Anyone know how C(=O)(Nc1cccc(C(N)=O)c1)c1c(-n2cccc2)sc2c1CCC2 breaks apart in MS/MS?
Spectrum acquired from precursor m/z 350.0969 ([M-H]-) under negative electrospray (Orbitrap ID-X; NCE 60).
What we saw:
41.9982:578[CNO-] 65.0145:70 66.0347:179[C4H4N-] 67.0300:95 137.0308:72[C7H7NS-] 186.0387:89[C11H8NS-] 188.0538:999[C11H10NS-]
